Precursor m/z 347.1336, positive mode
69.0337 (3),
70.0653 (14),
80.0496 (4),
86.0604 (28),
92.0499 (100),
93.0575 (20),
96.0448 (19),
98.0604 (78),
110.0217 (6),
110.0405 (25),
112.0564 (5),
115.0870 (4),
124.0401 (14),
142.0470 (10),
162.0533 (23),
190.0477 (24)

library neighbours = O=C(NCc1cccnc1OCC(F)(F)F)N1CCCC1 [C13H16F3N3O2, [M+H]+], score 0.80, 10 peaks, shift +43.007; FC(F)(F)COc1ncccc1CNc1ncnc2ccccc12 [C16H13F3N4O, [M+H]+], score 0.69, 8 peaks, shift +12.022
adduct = [M+H]+
candidate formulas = C14H17F3N4O3 (+3.0 ppm), C12H23FO10 (-3.5 ppm), C12H22N6O2S2 (+5.1 ppm), C17H16F2N4O2 (+6.3 ppm), C17H22N4S2 (-6.5 ppm); 76 CHNOPSFCl formulas within 10 ppm
formula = C14H17F3N4O3
groups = amide, urea, pyridine, pyrrolidine, trifluoromethyl
smiles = NC(=O)C1CCN(C(=O)NCc2cccnc2OCC(F)(F)F)C1
name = N1-{[2-(2,2,2-trifluoroethoxy)pyridin-3-yl]methyl}pyrrolidine-1,3-dicarboxamide
instrument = Bruker timsTOF Pro 2
collision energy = 60 eV
ccs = 172.0
